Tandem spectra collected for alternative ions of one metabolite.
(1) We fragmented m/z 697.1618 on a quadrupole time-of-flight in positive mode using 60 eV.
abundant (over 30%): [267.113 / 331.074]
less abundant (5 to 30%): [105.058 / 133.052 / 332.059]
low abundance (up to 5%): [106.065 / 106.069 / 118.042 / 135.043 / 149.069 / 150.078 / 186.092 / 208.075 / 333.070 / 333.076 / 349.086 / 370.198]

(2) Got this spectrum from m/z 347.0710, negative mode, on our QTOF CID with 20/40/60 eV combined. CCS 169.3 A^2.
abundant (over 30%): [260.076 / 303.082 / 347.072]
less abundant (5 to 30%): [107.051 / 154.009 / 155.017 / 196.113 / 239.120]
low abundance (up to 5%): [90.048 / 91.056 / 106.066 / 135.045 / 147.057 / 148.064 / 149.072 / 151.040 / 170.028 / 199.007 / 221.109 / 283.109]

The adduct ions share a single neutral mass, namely 348.0773 from 697.1618 as [2M+H]+; 348.0783 from 347.0710 as [M-H]-.
{"formula": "C16H16N2O5S", "fragments": "from the [2M+H]+ precursor, 332.059 C16H14NO5S+; 331.074 C16H15N2O4S+; 106.065 C7H8N+; 105.058 C7H7N+", "smiles": "Cc1cc(C(N)=O)ccc1NS(=O)(=O)c1ccc(C(=O)O)c(C)c1"}
